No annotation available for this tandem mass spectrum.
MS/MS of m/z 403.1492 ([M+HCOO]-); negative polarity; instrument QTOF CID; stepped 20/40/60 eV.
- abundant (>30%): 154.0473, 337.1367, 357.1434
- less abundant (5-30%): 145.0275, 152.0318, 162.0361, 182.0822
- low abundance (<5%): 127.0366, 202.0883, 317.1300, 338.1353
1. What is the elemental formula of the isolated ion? C18H22F3N2O5-
2. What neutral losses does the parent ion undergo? CH2O2 (formic acid from the adduct) to 357.1434
3. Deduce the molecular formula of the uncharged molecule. C17H21F3N2O3
4. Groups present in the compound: amide; lactam; methoxy; benzene ring; aryl fluoride
5. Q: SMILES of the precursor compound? C1CCCC(OC)C(=O)N1CC(=O)NCCc1ccc(F)c(F)c1F
